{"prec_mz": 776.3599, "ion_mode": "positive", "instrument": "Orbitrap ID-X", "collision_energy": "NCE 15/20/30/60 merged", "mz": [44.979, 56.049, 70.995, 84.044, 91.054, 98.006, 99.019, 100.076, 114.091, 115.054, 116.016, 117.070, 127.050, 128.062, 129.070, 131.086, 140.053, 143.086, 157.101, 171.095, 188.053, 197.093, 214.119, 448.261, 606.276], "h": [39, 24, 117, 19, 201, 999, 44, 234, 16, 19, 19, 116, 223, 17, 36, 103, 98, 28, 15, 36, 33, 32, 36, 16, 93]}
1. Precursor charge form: [M+H]+
2. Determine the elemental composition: C40H53N7O5S2
3. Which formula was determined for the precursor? C40H54N7O5S2+
4. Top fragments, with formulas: 171.095 C8H15N2S+, 140.053 C7H10NS+, 131.086 C10H11+, 129.070 C10H9+, 117.070 C9H9+, 100.076 C5H10NO+, 98.006 C4H4NS+, 91.054 C7H7+
5. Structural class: Amino acids, peptides, and analogues
6. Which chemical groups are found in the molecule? amide; tertiary amine; urea; carbamate; benzene ring; morpholine; thiazole
7. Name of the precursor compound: Cobicistat
8. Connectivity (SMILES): CC(C)c1nc(CN(C)C(=O)NC(CCN2CCOCC2)C(=O)NC(CCC(Cc2ccccc2)NC(=O)OCc2cncs2)Cc2ccccc2)cs1
